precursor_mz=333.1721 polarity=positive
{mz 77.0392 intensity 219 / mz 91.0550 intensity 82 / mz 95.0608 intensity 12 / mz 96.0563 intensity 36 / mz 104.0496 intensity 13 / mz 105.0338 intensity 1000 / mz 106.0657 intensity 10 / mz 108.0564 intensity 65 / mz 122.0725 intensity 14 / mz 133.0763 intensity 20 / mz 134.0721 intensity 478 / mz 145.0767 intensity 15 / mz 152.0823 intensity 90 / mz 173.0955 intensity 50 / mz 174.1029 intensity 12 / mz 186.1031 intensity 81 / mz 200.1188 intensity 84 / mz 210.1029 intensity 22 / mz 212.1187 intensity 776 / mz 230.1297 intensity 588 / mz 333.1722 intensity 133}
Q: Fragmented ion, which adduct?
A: [M+H]+
Q: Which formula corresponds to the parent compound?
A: C20H20N4O
Q: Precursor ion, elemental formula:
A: C20H21N4O+
Q: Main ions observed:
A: 212.1187 C13H14N3+; 200.1188 C12H14N3+; 134.0721 C7H8N3+; 105.0338 C7H5O+; 77.0392 C6H5+
Q: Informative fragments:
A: 105.0338 = benzoyl, 91.0550 = benzyl/tropylium, 77.0392 = phenyl
Q: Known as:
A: N-{3-benzyl-5H,6H,7H,8H-[1,2,4]triazolo[4,3-a]pyridin-6-yl}benzamide
Q: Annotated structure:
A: O=C(NC1CCc2nnc(Cc3ccccc3)n2C1)c1ccccc1
Q: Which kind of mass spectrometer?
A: Bruker timsTOF Pro 2
Q: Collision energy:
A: 40 eV
Q: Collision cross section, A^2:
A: 181.0
